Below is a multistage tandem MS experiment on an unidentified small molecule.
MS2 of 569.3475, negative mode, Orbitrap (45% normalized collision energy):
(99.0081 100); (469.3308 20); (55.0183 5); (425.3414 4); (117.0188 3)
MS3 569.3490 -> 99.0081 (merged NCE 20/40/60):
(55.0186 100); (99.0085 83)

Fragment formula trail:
C34H49O7- -(C30H46O4)-> C4H3O3-
What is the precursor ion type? [M-H]-
Candidate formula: C34H50O7
Which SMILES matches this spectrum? CC1(C(=O)O)CCC2(C)CCC3(C)C(=CC(=O)C4C5(C)CCC(OC(=O)CCC(=O)O)C(C)(C)C5CCC43C)C2C1
So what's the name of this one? carbenoxolone
